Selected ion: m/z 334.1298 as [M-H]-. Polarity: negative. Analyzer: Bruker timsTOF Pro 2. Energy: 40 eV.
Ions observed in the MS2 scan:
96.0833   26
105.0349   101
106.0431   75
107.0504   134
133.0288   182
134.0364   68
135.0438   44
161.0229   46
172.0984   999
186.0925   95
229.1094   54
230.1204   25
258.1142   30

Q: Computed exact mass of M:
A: 335.1369
Q: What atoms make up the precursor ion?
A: C17H20NO6-
Q: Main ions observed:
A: 186.0925 C12H12NO-, 172.0984 C8H14NO3-, 161.0229 C9H5O3-, 134.0364 C8H6O2-, 133.0288 C8H5O2-, 107.0504 C7H7O-, 106.0431 C7H6O-, 105.0349 C7H5O-
Q: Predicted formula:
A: C17H21NO6
Q: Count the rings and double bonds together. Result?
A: 8
Q: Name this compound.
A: 1-[2-(1,3-dioxaindan-5-yl)acetyl]-3-(methoxymethyl)piperidine-3-carboxylic acid
Q: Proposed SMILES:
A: COCC1(C(=O)O)CCCN(C(=O)Cc2ccc3c(c2)OCO3)C1
